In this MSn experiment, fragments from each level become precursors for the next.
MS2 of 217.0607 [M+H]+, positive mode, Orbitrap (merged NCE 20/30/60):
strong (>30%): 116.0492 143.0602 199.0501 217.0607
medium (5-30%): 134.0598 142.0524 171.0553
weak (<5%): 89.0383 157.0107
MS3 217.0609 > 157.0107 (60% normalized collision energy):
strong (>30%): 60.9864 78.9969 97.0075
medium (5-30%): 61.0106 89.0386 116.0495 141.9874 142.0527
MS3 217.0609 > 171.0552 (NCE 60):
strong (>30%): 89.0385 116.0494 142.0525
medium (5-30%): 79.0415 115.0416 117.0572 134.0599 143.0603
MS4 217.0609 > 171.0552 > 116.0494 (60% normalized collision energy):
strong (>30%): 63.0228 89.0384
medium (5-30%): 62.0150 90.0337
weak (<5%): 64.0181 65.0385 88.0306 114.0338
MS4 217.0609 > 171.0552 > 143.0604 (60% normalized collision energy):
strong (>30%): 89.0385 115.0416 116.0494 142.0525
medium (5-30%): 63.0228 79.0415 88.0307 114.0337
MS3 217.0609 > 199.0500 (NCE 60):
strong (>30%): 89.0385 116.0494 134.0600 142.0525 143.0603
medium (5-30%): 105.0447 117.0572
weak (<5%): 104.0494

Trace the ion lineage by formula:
C11H9N2O3+ -(CH2O2)-> C10H7N2O+ -(C2HNO)-> C8H6N+
C11H9N2O3+ -(CH2O2)-> C10H7N2O+ -(CO)-> C9H7N2+
C11H9N2O3+ -(H2O)-> C11H7N2O2+
Formula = C11H8N2O3
Smiles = c1cncc(-c2ccc(C(=O)O)c(=O)[nH]2)c1
